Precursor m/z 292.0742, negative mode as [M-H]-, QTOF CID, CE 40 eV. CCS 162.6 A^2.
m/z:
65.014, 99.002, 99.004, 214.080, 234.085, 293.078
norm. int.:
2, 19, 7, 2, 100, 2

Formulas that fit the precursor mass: C11H14F3N3OS (+1.7 ppm), C9H16F4NO3P (+3.7 ppm), C12H15F3NO2P (+7.6 ppm); 44 CHNOPSFCl formulas within 10 ppm. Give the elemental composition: C11H14F3N3OS. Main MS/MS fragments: 99.002 C3H3N2S-. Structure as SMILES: O=C(CN1CCCC(C(F)(F)F)C1)Nc1nccs1.
